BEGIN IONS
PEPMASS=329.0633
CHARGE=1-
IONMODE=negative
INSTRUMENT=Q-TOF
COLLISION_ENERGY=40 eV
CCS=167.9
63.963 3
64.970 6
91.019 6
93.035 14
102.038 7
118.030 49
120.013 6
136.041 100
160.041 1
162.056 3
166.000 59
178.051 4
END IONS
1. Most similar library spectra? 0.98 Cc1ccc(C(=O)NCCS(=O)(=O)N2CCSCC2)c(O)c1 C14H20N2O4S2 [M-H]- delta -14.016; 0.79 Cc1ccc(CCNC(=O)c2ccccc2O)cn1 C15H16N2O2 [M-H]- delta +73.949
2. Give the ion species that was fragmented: [M-H]-
3. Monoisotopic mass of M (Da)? 330.0708
4. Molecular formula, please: C13H18N2O4S2
5. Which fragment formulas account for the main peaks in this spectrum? 166.000 C4H8NO2S2-, 136.041 C7H6NO2-, 120.013 C3H6NO2S-, 118.030 C7H4NO-, 102.038 C4H8NS-, 93.035 C6H5O-, 91.019 C6H3O-, 64.970 HO2S-
6. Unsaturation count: 6
7. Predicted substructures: amide; phenol; sulfonamide; thioether; benzene ring
8. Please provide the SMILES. N(CCS(=O)(=O)N1CCSCC1)C(=O)c1ccccc1O
